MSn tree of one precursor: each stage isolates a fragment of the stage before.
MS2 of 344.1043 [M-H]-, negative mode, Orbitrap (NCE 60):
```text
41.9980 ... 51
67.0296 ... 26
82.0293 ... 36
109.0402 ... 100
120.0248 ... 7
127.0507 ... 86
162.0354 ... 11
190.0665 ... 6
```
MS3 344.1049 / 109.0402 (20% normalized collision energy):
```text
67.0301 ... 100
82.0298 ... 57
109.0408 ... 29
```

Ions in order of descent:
C17H15FN3O4-, minus C12H10FNO3 gives C5H5N2O-
formula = C17H16FN3O4
smiles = O=C1CCC(NC(=O)CCc2ncc(-c3ccc(F)cc3)o2)C(=O)N1
